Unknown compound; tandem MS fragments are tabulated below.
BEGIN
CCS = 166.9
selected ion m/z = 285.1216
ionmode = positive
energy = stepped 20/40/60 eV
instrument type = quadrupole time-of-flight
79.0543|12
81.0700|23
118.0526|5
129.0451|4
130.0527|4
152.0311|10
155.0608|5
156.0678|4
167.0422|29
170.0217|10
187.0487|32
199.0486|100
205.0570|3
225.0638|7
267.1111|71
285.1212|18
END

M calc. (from [M+H]+): 285.1216 - 1.0073 = 284.1143 Da
Taking C14H15F3N2O from the 32 candidates at 10 ppm (+2.4 ppm error, RDBE 7).
Fragment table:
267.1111 C14H14F3N2+, loss of water (H2O)
199.0486 C9H6F3N2+, loss of C5H10O
187.0487 C8H6F3N2+, loss of C6H10O
170.0217 C8H3F3N+, loss of C6H13NO
152.0311 C8H4F2N+, loss of C6H12FNO
81.0700 C6H9+, loss of C8H7F3N2O
79.0543 C6H7+, loss of C8H9F3N2O
Spectrum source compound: N#Cc1ccc(NC2CCCCC2O)cc1C(F)(F)F, C14H15F3N2O.
